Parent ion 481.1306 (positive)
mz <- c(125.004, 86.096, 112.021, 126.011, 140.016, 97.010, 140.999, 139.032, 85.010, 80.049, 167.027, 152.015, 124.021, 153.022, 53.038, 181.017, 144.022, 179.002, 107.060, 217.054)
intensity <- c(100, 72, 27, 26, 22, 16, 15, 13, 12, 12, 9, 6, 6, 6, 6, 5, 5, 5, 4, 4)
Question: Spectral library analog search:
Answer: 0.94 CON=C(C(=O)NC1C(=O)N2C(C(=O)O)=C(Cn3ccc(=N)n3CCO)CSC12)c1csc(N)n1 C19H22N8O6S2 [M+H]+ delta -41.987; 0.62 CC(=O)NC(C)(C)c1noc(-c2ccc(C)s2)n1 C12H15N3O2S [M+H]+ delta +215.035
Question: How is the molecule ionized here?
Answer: [M]+
Question: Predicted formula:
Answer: C19H25N6O5S2+
Question: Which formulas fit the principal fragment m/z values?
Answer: 167.027 C7H7N2OS+, 140.016 C6H6NOS+, 139.032 C6H7N2S+, 126.011 C4H4N3S+, 112.021 C5H6NS+, 86.096 C5H12N+, 85.010 C4H5S+, 80.049 C5H6N+
Question: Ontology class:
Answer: Organoheterocyclic compounds > Lactams > Beta lactams
Question: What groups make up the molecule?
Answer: carboxylic acid; amide; lactam; quaternary ammonium; thioether; pyrrolidine; thiazole
Question: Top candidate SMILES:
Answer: s1cc(C(=NOC)C(=O)NC2C(=O)N3C(C(=O)O)=C(C[N+]4(C)CCCC4)CSC23)nc1N
Question: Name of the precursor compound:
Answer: cefepime
Question: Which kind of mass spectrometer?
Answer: Orbitrap ID-X
Question: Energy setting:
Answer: 60% (normalized)
